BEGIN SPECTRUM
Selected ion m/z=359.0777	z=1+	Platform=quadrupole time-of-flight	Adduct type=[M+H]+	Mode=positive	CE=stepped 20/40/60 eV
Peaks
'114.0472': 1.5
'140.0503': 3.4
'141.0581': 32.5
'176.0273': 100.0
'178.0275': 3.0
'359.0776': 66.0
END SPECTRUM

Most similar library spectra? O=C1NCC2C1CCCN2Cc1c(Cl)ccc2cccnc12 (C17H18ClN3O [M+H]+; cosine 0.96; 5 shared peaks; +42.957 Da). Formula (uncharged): C16H14ClF3N2O2. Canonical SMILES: c1ccnc2c(CN3CC(C(=O)O)C(C(F)(F)F)C3)cc(Cl)cc12.
